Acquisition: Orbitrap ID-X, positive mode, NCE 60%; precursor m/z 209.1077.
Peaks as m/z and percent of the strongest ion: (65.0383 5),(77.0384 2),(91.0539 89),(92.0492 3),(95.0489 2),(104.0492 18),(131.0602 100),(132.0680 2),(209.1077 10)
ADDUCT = [M+H]+
NEUTRAL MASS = 208.1000
FRAGMENTS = 131.0602 C8H7N2+; 91.0539 C7H7+
NEUTRAL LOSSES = C6H6 (benzene) to 131.0602
DIAGNOSTIC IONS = 91.0539 = benzyl/tropylium
FORMULA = C14H12N2
CLASS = Organoheterocyclic compounds / Benzimidazoles
NP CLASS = Alkaloids / Anthranilic acid alkaloids / Phenazine alkaloids
GROUPS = benzene ring; imidazole
SMILES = c1ccc(Cc2nc3ccccc3[nH]2)cc1
NAME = Bendazol
REPORTED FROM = Illicium verum
